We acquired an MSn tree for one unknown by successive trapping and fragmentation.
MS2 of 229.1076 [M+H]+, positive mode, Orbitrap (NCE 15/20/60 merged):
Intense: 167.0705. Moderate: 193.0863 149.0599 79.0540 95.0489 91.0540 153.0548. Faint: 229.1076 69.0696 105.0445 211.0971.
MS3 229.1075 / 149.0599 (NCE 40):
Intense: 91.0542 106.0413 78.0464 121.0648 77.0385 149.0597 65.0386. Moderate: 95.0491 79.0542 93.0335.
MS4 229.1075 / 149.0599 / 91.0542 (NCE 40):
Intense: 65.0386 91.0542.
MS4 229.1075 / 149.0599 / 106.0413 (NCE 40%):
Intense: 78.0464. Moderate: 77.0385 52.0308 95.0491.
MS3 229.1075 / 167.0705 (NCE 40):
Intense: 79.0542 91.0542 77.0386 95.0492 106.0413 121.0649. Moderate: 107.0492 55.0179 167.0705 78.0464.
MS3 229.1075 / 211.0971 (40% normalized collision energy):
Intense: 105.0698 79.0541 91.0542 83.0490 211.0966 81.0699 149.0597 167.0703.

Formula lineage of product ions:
C11H17O5+, minus C2H8O3 gives C9H9O2+, minus C2H2O2 gives C7H7+
C11H17O5+, minus C2H8O3 gives C9H9O2+, minus C2H3O gives C7H6O+
C11H17O5+, minus C2H6O2 gives C9H11O3+
C11H17O5+, minus H2O gives C11H15O4+
1. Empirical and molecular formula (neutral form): C11H16O5
2. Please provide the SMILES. COc1cc(=O)oc(C(C)C(C)O)c1CO
3. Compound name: (7S,8R)-(-)-Chlamydospordiol
4. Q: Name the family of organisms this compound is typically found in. Nectriaceae
